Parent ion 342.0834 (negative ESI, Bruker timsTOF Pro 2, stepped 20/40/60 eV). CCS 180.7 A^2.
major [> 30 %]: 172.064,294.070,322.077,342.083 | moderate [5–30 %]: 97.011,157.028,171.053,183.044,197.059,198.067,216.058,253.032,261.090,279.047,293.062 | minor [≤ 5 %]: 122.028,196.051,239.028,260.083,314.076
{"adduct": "[M-H]-", "formula": "C16H14FN5OS", "smiles": "Cc1ccc(C(=O)Nc2cc(-n3nnnc3C3CC3)ccc2F)s1"}
